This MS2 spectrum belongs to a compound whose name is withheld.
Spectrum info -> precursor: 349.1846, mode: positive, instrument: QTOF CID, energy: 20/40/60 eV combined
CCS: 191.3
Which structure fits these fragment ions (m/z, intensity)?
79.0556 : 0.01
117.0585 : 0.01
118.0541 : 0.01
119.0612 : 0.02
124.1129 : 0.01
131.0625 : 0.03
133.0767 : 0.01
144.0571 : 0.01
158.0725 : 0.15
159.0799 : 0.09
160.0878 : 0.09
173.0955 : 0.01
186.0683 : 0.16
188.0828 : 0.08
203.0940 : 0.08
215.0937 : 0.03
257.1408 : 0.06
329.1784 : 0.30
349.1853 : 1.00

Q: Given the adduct [M+H]+, what is the neutral mass? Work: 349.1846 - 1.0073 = 348.1773 Da.
Got 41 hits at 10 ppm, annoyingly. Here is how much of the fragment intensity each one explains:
C16H27F2N2O2P -1.4 ppm, 91%
C17H27ClF2N2O -1.9 ppm, 88%
C18H22F2N4O +3.3 ppm, 100%
C11H19F3N10 +7.7 ppm, 86%
best_formula=C18H22F2N4O ppm_error=+3.3 rdbe=9
Fragment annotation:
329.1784 C18H22FN4O+, loss of hydrogen fluoride (FH)
257.1408 C14H17N4O+, loss of C4H6F2
203.0940 C10H11N4O+, loss of C8H12F2
188.0828 C10H10N3O+, loss of C8H13F2N
186.0683 C10H8N3O+, loss of C8H15F2N
Fragment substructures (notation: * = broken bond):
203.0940 *NC(=O)c1cncc(-c2cnn(C)c2)c1
188.0828 *C(=O)c1cncc(-c2cnn(C)c2)c1
186.0683 *C(=O)c1cncc(-c2cnn(C)c2)c1
Record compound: N-[2-(4,4-difluorocyclohexyl)ethyl]-5-(1-methyl-1H-pyrazol-4-yl)pyridine-3-carboxamide [C18H22F2N4O] Cn1cc(-c2cncc(C(=O)NCCC3CCC(F)(F)CC3)c2)cn1
